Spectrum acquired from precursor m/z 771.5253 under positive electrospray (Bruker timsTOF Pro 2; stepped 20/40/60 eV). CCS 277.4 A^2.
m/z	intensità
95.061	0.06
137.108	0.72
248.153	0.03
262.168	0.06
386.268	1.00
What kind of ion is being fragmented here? [2M+H]+
Molecular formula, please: C20H31N7O
What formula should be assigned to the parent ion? C40H63N14O2+
Does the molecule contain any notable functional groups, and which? amide, secondary amine, pyrrolidine, pyrazole, pyrimidine
Structure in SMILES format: CNC(=O)c1nc(C)c(C)c(N2CCC(NCc3cn(C(C)C)nc3C)C2)n1
